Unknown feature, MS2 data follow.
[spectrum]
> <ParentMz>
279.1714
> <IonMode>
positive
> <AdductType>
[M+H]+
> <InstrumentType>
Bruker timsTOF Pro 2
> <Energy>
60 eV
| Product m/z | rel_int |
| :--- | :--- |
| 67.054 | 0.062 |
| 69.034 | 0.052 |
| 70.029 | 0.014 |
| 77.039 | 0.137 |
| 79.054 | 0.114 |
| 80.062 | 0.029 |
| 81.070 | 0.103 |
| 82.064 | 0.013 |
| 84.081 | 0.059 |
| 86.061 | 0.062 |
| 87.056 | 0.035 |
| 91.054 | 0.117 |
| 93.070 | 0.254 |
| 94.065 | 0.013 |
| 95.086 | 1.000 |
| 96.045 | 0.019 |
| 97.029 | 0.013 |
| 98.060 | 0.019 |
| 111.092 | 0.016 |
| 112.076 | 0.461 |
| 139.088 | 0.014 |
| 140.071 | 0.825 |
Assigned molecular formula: C15H22N2O3. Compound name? 2-(cyclohex-1-en-1-yl)-N-[2-(2,6-dioxopiperidin-1-yl)ethyl]acetamide. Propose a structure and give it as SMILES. O=C(CC1=CCCCC1)NCCN1C(=O)CCCC1=O.
